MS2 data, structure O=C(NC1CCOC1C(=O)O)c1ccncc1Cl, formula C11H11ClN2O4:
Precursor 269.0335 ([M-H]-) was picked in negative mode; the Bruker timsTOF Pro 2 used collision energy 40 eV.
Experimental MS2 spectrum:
Ion m/z	Int.	label
156.0304	100	C6H6NO4-
78.0344	19	C5H4N-
170.0039	8
84.0437	7	C4H6NO-
140.9929	6
154.9997	4
126.0112	4
